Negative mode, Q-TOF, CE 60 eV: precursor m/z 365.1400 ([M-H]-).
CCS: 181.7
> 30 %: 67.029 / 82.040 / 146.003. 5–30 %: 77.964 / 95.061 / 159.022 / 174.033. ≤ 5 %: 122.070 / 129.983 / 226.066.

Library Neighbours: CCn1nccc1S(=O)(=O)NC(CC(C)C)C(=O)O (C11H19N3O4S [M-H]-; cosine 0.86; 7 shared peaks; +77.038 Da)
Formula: C15H22N6O3S
Smiles: C1CCN(c2ccnn2CC)C(=O)C1NS(=O)(=O)c1cncn1CC
